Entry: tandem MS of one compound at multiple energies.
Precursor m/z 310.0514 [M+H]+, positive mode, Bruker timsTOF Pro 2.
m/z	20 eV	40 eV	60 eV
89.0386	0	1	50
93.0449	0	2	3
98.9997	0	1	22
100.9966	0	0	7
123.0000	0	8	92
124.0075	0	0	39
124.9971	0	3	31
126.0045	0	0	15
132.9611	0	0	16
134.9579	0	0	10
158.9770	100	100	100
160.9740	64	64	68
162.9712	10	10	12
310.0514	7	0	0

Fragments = 158.9770 C7H5Cl2+, 124.0075 C7H5Cl+, 123.0000 C7H4Cl+, 89.0386 C7H5+
Formula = C14H13Cl2N3O
Smiles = c1nc(C(=O)N(C)Cc2cccc(Cl)c2Cl)cnc1C
Name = N-[(2,3-dichlorophenyl)methyl]-N,5-dimethylpyrazine-2-carboxamide
